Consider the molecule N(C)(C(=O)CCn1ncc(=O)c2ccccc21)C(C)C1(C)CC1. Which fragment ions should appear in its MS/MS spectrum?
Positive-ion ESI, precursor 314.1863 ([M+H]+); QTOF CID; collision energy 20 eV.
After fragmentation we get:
(83.086) 4 C6H11+;
(86.060) 33 C4H8NO+;
(125.097) 7 C8H13O+;
(140.108) 13 C8H14NO+;
(168.139) 100 C10H18NO+;
(201.067) 8 C11H9N2O2+;
(232.108) 32 C12H14N3O2+;
(314.187) 70 C18H24N3O2+
Ion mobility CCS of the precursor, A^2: 176.6
